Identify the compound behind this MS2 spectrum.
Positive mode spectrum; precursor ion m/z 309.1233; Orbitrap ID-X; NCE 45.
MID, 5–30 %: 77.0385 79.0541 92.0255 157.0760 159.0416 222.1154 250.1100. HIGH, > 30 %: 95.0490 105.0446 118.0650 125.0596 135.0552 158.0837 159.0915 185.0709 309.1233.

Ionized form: [M+H]+. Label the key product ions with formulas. 185.0709 C11H9N2O+, 159.0915 C10H11N2+, 158.0837 C10H10N2+, 125.0596 C7H9O2+, 95.0490 C6H7O+. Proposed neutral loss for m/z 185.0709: C7H8O2. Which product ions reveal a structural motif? 77.0385 = phenyl. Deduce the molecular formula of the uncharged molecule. C18H16N2O3. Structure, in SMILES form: COc1ccc(OC(=O)c2cnn(-c3ccccc3)c2C)cc1.
